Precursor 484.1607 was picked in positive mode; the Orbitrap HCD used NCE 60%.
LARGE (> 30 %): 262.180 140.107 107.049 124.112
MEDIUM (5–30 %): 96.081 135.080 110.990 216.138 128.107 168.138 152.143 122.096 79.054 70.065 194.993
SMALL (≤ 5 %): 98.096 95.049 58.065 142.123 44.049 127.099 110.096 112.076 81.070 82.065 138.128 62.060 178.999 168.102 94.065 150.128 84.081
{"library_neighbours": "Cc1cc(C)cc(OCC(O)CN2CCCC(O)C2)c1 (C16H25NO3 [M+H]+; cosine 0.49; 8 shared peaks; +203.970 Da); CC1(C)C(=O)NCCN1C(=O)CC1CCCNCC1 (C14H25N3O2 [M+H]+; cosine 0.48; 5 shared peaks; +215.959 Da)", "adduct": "[M]+", "formula": "C26H30NO4S2+", "fragments": "262.180 C16H24NO2+, 216.138 C14H18NO+, 140.107 C8H14NO+, 135.080 C9H11O+, 124.112 C8H14N+, 110.990 C5H3OS+, 107.049 C7H7O+, 96.081 C6H10N+", "class": "Organoheterocyclic compounds > Quinuclidines", "groups": "ester, alcohol, quaternary ammonium, benzene ring, piperidine, thiophene", "smiles": "O=C(OC1C[N+]2(CCCOc3ccccc3)CCC1CC2)C(O)(c1cccs1)c1cccs1", "name": "Aclidinium"}
